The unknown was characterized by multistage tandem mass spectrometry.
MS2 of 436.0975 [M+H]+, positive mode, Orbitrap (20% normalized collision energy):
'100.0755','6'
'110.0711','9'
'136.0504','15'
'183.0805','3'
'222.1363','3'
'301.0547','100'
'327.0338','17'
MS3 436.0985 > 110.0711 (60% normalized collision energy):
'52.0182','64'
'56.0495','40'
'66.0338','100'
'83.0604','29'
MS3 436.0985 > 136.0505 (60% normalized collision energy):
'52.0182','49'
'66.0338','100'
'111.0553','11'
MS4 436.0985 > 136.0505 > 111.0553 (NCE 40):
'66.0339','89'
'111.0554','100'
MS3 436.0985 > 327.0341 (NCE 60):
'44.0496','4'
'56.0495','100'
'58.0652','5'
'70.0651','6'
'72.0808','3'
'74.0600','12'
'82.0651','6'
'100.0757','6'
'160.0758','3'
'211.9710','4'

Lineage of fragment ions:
C18H23BrN5O3+ -(C13H15BrN2O3)-> C5H8N3+
C18H23BrN5O3+ -(C12H17BrN2O2)-> C6H6N3O+
C18H23BrN5O3+ -(C5H7N3)-> C13H16BrN2O3+
FORMULA	C18H22BrN5O3
SMILES	Cc1cnc(NC(=O)Nc2cc(Br)c(C)cc2OCC2CNCCO2)cn1
NAME	Rabusertib
